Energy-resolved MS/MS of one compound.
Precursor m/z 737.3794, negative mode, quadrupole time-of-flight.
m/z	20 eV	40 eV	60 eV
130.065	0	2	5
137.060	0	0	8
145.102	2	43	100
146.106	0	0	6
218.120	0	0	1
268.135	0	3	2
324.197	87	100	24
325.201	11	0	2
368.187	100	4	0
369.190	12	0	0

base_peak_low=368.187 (C22H26NO4-); base_peak_high=145.102 (C11H13-)
ADDUCT	[2M-H]-
FORMULA	C22H27NO4
SMILES	COc1cc(OC)cc(C(C(=O)O)N2CCc3ccccc3C(C)(C)C2)c1
